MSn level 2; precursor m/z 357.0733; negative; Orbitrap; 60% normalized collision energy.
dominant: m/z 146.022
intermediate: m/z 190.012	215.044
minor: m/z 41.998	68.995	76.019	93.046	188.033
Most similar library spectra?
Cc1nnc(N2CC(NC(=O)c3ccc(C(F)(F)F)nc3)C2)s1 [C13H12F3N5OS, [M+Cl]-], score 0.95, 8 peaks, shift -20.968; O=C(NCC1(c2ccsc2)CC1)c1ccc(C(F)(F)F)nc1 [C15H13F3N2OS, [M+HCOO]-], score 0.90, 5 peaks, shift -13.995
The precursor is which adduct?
[M+Cl]-
Molecular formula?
C15H13F3N4O
Which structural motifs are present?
amide; pyridine; trifluoromethyl
Candidate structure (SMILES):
O=C(NC1CN(c2ccccn2)C1)c1ccc(C(F)(F)F)nc1
